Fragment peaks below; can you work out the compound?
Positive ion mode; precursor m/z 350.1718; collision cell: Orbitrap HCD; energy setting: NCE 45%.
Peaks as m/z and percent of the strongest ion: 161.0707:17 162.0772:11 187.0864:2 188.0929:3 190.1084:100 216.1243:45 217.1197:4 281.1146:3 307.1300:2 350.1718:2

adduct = [M+H]+
formula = C18H19N7O
smiles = CCn1cnc2c(N3CCN(c4nc5ccccc5o4)CC3)ncnc21
